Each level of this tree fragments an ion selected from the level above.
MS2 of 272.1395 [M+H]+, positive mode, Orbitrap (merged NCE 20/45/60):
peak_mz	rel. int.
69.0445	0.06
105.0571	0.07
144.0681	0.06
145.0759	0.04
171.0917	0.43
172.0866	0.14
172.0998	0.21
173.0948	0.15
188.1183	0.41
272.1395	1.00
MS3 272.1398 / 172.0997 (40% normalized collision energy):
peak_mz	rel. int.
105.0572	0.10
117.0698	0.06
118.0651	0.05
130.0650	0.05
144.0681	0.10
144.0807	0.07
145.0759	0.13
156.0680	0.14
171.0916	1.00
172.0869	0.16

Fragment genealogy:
C15H18N3O2+, minus C4H6NO2 gives C11H12N2+
formula	C15H17N3O2
smiles	CC(NC(=O)C1(O)CC1)c1ccc(-n2ccnc2)cc1
